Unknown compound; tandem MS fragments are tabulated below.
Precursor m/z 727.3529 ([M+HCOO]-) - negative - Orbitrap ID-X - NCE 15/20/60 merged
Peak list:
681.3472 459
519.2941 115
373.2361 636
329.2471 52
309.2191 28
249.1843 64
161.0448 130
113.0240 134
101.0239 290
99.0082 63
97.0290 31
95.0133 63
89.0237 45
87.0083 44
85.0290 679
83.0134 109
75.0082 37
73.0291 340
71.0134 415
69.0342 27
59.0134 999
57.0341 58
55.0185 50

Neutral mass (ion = [M+HCOO]-): 727.3529 - 44.9982 = 682.3547 Da.
My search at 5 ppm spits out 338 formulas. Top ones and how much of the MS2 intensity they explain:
C43H46F4N2O +0.1 ppm, 100%
C32H46N10O7 -0.6 ppm, 100%
C35H54O13 -2.6 ppm, 99%
Tie-break: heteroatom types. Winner C35H54O13 (-2.6 ppm, RDBE 9); runner-up C32H46N10O7 needs more element kinds.
Key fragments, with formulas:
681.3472 C35H53O13-, loss of formic acid from the adduct (CH2O2)
373.2361 C23H33O4-, loss of C13H22O11
85.0290 C4H5O2-, loss of C32H50O13
71.0134 C3H3O2-, loss of C33H52O13
59.0134 C2H3O2-, loss of C34H52O13; acetate or sugar cross-ring ion
Superclass/class: Steroid lactones
Assigned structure CC1OC(OC2CCC3(C)C(CCC4C3CCC3(C)C(C5=CC(=O)OC5)CCC43O)C2)C(OC2OC(CO)C(O)C(O)C2O)C(O)C1O; molecular formula C35H54O13.
Heads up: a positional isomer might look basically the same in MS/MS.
